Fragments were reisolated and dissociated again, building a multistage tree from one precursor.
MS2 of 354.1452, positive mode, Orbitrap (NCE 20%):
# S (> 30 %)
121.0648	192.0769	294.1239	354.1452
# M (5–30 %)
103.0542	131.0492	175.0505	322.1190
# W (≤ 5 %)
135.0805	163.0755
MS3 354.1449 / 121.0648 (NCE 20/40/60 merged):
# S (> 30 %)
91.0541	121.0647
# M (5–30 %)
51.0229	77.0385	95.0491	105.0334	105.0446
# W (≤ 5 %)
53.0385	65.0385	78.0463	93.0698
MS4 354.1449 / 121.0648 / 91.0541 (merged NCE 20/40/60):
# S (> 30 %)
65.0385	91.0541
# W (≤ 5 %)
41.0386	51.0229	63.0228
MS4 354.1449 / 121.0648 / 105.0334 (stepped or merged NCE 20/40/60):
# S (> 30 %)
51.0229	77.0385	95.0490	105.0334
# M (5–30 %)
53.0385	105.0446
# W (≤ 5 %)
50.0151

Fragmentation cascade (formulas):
C19H20N3O4+, minus C11H11N3O3 gives C8H9O+, minus CH2O gives C7H7+
C19H20N3O4+, minus C11H11N3O3 gives C8H9O+, minus CH4 gives C7H5O+
ADDUCT: [M+H]+
FORMULA: C19H19N3O4
SMILES: COC(=O)C(Cc1ccccc1)NC(=O)c1cc(C)nc2onc(C)c12
